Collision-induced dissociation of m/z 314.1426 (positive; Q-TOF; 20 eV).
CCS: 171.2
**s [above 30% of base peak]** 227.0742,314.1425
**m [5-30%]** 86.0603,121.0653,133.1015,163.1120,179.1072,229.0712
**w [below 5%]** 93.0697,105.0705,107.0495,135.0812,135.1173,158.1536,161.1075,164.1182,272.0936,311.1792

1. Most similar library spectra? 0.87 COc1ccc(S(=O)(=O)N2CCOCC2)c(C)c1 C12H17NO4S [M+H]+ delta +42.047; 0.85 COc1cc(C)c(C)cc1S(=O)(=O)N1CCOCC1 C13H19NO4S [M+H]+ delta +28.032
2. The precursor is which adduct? [M+H]+
3. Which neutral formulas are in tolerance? C14H21FN3O2P (-0.7 ppm), C15H23NO4S (+1.7 ppm), C16H24FNS2 (+6.1 ppm), C15H24ClN3S (-8.4 ppm), C10H21F2N5O2S (-9.8 ppm); 33 CHNOPSFCl formulas within 10 ppm
4. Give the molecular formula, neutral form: C15H23NO4S
5. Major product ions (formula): 227.0742 C11H15O3S+, 164.1182 C11H16O+, 163.1120 C11H15O+, 133.1015 C10H13+, 121.0653 C8H9O+, 86.0603 C4H8NO+
6. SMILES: c1(OC)cc(C)c(C(C)C)cc1S(=O)(=O)N1CCOCC1
